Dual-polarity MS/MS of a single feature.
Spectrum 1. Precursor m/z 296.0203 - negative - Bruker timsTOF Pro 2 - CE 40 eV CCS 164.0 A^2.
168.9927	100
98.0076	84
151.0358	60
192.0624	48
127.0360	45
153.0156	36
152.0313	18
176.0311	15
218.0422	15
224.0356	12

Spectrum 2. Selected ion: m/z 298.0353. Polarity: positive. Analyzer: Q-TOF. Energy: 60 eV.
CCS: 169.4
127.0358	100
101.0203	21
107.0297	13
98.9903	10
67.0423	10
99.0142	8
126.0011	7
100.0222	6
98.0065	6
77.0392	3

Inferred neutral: 297.0276 from 296.0203 as [M-H]-, 297.0280 from 298.0353 as [M+H]+
{"formula": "C13H9F2NO3S", "fragments": "from the [M+H]+ precursor, 127.0358 C7H5F2+, 126.0011 C5H4NOS+, 107.0297 C7H4F+, 99.0142 C4H5NS+, 98.9903 C4H3OS+", "smiles": "O=C(Cc1ccc(F)c(F)c1)Nc1cc(C(=O)O)cs1", "name": "5-[2-(3,4-difluorophenyl)acetamido]thiophene-3-carboxylic acid"}
